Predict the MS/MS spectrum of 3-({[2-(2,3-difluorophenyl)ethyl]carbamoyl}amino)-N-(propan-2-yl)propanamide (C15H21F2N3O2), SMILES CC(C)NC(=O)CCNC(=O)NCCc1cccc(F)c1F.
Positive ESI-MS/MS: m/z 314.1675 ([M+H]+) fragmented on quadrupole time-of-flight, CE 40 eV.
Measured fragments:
158.0782 | 0.11; 157.0975 | 0.19; 141.0514 | 1.00; 131.1186 | 0.33;
121.0447 | 0.07; 115.0505 | 0.25; 114.0917 | 0.57; 113.1079 | 0.09;
102.0917 | 0.10; 101.0387 | 0.05; 98.0239 | 0.13; 72.0446 | 0.15
Collision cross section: 171.2
